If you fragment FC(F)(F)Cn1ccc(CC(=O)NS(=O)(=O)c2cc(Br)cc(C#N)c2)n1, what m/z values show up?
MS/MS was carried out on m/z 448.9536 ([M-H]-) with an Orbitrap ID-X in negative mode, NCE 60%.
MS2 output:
• mz=41.998 I=58
• mz=63.962 I=28
• mz=78.918 I=1000
• mz=93.045 I=23
• mz=115.030 I=70
• mz=116.014 I=42
• mz=179.945 I=43
• mz=194.956 I=152
• mz=195.940 I=469
• mz=258.918 I=51
